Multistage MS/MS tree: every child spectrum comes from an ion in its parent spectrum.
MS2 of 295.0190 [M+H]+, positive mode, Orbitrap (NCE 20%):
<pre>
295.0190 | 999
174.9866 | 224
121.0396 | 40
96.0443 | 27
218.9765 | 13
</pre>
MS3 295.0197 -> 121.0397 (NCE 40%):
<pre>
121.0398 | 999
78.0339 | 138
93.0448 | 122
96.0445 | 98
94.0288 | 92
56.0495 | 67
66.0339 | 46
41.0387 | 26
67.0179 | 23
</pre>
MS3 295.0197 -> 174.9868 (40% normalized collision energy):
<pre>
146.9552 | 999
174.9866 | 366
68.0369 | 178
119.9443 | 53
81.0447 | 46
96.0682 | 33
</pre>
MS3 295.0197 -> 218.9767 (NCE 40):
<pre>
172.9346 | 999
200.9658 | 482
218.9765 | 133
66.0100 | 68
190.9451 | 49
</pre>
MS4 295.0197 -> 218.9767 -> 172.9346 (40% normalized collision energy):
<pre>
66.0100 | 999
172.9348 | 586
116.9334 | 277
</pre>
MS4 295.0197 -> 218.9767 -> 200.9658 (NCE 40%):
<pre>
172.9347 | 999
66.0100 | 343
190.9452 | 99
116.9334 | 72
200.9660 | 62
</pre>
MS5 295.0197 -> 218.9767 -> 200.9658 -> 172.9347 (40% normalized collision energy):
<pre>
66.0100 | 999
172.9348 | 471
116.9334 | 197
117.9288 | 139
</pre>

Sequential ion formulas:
C11H12BrN4O+ -(C5H7BrN2)-> C6H5N2O+
C11H12BrN4O+ -(C6H4N2O)-> C5H8BrN2+
- Formula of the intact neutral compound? C11H11BrN4O
- Deduced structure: c1ccncc1NC(=O)c1nn(CC)cc1Br
